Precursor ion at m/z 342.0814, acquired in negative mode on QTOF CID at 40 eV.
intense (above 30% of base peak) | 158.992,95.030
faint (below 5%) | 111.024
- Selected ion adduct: [M-H]-
- What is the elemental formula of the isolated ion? C15H17FNO5S-
- Annotation, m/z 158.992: C6H4FO2S-
- Chemical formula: C15H18FNO5S
- What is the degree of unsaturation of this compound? 7
- Predicted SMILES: CC(CC(=O)N1CCC(C(=O)O)C1)S(=O)(=O)c1ccc(F)cc1
